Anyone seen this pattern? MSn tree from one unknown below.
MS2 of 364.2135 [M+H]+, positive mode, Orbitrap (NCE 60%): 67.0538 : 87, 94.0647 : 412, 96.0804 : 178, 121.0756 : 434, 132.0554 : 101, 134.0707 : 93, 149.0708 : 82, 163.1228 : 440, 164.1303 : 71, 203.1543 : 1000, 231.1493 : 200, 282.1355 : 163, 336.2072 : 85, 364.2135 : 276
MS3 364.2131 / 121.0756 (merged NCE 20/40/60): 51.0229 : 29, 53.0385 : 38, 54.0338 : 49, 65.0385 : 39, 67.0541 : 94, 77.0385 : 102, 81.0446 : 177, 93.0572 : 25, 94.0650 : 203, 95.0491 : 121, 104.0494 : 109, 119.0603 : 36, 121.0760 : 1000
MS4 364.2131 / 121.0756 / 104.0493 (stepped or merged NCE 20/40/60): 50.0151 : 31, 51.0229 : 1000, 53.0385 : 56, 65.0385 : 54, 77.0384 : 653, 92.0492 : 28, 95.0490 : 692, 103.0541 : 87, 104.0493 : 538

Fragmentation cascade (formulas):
C21H26N5O+, minus C14H17N3O gives C7H9N2+, minus H3N gives C7H6N+
1. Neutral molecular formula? C21H25N5O
2. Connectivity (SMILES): O=C(Nc1ccc2[nH]ncc2c1)C1CCn2c(cnc2C2CCCCC2)C1
